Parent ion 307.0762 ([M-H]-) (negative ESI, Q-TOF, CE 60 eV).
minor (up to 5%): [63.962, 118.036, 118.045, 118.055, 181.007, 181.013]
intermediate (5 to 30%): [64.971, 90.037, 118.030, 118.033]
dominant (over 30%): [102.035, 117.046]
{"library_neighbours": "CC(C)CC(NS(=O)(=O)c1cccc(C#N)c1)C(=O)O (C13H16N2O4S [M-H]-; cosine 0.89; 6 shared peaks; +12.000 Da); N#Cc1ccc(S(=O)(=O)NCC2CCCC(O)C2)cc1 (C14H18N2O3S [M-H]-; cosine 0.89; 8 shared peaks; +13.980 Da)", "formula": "C14H16N2O4S", "fragments": "181.007 C7H5N2O2S-, 118.033 C4H8NOS-, 102.035 C7H4N-, 64.971 HO2S-, 63.962 O2S-", "smiles": "N#Cc1ccccc1S(=O)(=O)N1CCCC1CCC(=O)O"}
